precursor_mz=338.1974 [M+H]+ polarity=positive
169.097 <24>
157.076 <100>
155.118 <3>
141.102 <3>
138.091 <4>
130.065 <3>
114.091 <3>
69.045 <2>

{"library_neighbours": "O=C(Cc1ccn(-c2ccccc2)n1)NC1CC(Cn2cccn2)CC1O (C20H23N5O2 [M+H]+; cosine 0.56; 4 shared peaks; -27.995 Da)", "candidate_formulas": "C19H23N5O (-0.4 ppm), C11H25ClFN9 (-1.3 ppm), C16H32FNOS2 (-2.4 ppm), C16H24FN5O2 (-3.8 ppm), C16H29F2NO2S (+4.2 ppm); 11 CHNOPSFCl formulas within 5 ppm", "formula": "C19H23N5O", "name": "rac-(1R,2R)-2-{[(1-phenyl-1H-pyrazol-5-yl)methyl]amino}-4-[(1H-pyrazol-1-yl)methyl]cyclopentan-1-ol", "smiles": "OC1CC(Cn2cccn2)CC1NCc1ccnn1-c1ccccc1", "instrument": "Orbitrap ID-X", "collision_energy": "NCE 30%"}
